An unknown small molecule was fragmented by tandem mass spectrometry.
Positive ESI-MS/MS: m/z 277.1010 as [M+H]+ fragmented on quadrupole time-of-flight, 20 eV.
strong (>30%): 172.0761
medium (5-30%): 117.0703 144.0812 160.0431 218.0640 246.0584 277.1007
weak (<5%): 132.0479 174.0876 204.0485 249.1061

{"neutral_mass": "276.0932", "fragments": "218.0640 C12H12NOS+; 172.0761 C11H10NO+; 144.0812 C10H10N+", "formula": "C14H16N2O2S", "rdbe": "8", "smiles": "n1c(CSCC(=O)NC)coc1-c1ccc(C)cc1"}
